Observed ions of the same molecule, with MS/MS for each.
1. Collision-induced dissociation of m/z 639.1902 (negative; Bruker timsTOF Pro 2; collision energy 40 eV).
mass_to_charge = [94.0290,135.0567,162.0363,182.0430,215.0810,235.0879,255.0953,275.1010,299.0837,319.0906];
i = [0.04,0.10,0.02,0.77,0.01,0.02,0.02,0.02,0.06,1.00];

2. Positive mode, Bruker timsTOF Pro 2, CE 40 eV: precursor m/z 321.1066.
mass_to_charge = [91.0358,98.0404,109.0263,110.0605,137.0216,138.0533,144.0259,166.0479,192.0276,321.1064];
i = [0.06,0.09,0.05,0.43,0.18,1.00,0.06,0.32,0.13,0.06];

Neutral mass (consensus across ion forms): 320.0987 from 639.1902 as [2M-H]-; 320.0993 from 321.1066 as [M+H]+
formula	C13H15F3N2O4
fragments	from the [2M-H]- precursor, 319.0906 C13H14F3N2O4-; 182.0430 C6H7F3NO2-; 135.0567 C7H7N2O-; 94.0290 C5H4NO-
name	(3S,4S)-1-[2-(3,5-dimethyl-1,2-oxazol-4-yl)acetyl]-4-(trifluoromethyl)pyrrolidine-3-carboxylic acid
smiles	Cc1noc(C)c1CC(=O)N1CC(C(=O)O)C(C(F)(F)F)C1
